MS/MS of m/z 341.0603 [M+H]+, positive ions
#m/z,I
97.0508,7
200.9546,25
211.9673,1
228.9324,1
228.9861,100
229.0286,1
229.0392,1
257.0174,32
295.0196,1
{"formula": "C13H17BrN4O2", "fragments": "257.0174 C11H14BrO2+; 228.9861 C9H10BrO2+; 97.0508 C3H5N4+", "rdbe": "7", "groups": "benzene ring, aryl bromide", "smiles": "CCOc1cc(CNc2ncn[nH]2)cc(Br)c1OCC", "instrument": "Orbitrap ID-X", "collision_energy": "NCE 30"}
